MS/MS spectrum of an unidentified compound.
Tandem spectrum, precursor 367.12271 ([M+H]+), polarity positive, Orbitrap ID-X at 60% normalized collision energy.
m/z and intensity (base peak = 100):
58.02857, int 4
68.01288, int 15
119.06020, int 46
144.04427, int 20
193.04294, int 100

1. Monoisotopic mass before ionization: 366.1150
2. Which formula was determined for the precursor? C19H19N4O2S+
3. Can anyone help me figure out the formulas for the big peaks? 58.02857 C2H4NO+
4. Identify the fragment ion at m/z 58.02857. C2H4NO+
5. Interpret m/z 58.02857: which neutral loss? C17H15N3OS
6. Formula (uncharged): C19H18N4O2S
7. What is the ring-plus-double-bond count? 13
8. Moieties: amide, thioether, benzene ring, pyrimidine
9. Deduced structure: Cc1ccc(NC(=O)CSc2nc(=O)cc(N)n2-c2ccccc2)cc1
